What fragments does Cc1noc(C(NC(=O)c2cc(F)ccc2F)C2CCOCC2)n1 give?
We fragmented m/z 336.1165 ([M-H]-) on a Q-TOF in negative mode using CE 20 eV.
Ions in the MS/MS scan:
113.0201:11[C6H3F2-] 156.0253:3 164.0142:5 181.0612:100[C8H9N2O3-] 202.0672:23[C12H9FNO-] 210.0248:7 232.0785:8 245.0741:11 247.0892:11 248.0725:3 252.0851:17[C13H12F2NO2-] 275.0839:49[C14H12FN2O3-] 295.0891:6[C14H13F2N2O3-] 336.1169:49[C16H16F2N3O3-]
